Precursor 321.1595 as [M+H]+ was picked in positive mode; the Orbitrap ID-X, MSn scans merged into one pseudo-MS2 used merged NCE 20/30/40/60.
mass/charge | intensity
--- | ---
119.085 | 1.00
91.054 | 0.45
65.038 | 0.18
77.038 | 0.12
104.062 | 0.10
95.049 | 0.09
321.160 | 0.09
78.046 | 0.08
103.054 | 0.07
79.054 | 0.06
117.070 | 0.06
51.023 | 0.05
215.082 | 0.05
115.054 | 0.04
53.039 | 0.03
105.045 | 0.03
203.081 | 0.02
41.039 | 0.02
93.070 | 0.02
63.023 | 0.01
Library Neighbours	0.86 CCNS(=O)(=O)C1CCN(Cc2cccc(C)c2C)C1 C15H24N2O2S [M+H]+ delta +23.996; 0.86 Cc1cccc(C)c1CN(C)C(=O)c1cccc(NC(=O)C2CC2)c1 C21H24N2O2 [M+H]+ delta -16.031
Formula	C20H20N2O2
Diagnostic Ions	91.054 = benzyl/tropylium, 77.038 = phenyl
Smiles	COc1cccc(-c2ccc(=O)n(Cc3cc(C)ccc3C)n2)c1
